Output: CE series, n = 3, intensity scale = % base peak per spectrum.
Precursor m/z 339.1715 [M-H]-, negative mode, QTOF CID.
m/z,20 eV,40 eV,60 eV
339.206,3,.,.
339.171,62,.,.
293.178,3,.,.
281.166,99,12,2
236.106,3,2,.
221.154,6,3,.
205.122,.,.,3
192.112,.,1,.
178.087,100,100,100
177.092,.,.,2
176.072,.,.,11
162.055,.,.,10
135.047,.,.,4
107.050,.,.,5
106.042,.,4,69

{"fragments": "281.166 C18H21N2O-, 178.087 C10H12NO2-, 176.072 C10H10NO2-, 106.042 C7H6O-", "formula": "C20H24N2O3", "smiles": "Cc1ccc(NC(=O)COc2cc(C(=O)N(C)C)ccc2C)cc1C"}
